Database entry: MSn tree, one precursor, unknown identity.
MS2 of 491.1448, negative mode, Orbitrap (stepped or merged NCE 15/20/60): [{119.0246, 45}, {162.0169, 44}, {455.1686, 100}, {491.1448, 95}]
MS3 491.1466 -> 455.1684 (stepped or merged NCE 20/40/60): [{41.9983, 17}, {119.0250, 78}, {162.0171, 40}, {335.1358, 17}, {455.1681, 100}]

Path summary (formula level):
C24H23ClF3N4O2- -(ClH)-> C24H22F3N4O2-
Q: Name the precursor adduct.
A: [M+Cl]-
Q: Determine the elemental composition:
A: C24H23F3N4O2
Q: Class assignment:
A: Organoheterocyclic compounds > Piperidines > Benzylpiperidines
Q: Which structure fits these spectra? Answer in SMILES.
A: O=C(Nc1cccnc1)N1CCC(Cc2cccc(Oc3ccc(C(F)(F)F)cn3)c2)CC1
